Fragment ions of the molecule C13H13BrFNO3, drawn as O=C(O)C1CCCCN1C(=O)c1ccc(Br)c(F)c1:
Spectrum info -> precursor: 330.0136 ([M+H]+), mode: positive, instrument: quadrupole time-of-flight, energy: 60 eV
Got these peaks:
(74.0144, 3%) (84.0810, 15%) (94.0218, 56%) (152.9347, 2%) (154.9319, 4%)
(172.9402, 100%) (200.9354, 24%) (200.9461, 20%) (203.9418, 2%)
CCS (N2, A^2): 163.2
